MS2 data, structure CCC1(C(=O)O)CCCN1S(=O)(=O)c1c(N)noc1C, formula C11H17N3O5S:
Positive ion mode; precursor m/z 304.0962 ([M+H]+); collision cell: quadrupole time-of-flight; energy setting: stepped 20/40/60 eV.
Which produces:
304.0965[100] C11H18N3O5S+
258.0910[67] C10H16N3O3S+
161.0018[15] C4H5N2O3S+
112.0762[5] C6H10NO+
99.0557[10] C4H7N2O+
98.0968[45] C6H12N+
97.0888[31] C6H11N+
96.0813[23] C6H10N+
Collision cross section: 161.8
